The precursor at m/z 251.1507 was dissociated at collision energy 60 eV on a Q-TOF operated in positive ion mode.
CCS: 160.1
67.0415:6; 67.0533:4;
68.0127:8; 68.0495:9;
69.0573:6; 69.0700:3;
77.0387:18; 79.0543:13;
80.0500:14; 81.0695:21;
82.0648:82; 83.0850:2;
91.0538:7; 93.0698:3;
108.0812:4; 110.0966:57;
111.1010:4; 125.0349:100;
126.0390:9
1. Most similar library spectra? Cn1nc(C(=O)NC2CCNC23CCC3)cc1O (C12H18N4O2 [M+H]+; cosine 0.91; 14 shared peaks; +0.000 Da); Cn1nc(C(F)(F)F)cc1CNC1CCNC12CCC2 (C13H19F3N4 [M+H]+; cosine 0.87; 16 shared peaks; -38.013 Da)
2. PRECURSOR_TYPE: [M+H]+
3. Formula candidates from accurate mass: C12H18N4O2 (+1.8 ppm), C9H19FN4O3 (-2.8 ppm), C7H19ClN8 (+5.2 ppm), C11H23ClN2O2 (-5.5 ppm), C11H22O6 (+7.1 ppm); 7 CHNOPSFCl formulas within 10 ppm
4. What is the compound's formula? C12H18N4O2
5. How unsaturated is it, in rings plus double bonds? 6
6. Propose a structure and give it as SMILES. Cn1nc(C(=O)NC23CCCC2NCC3)cc1O
7. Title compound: 5-hydroxy-1-methyl-N-{octahydrocyclopenta[b]pyrrol-3a-yl}-1H-pyrazole-3-carboxamide
